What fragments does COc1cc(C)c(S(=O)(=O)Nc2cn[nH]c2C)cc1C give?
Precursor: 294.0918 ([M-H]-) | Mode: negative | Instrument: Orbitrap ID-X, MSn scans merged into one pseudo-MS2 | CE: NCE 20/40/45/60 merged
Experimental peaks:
63.962 11
121.066 21
131.038 5
132.046 11
135.045 9
135.081 8
136.053 15
145.053 6
146.061 26
148.077 100
199.043 13
294.091 67
